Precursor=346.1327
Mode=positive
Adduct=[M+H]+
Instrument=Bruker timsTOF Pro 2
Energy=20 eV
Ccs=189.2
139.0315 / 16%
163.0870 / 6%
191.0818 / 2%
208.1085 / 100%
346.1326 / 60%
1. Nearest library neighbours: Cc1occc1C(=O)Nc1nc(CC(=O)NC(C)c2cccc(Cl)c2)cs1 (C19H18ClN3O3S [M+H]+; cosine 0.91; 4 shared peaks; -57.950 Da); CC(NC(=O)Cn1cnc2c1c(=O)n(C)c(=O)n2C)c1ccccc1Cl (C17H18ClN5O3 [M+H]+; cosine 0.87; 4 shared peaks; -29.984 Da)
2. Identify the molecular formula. C18H20ClN3O2
3. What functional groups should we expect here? amide, benzene ring, pyridine, morpholine, aryl chloride
4. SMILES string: CC(NC(=O)c1cc(N2CCOCC2)ccn1)c1cccc(Cl)c1
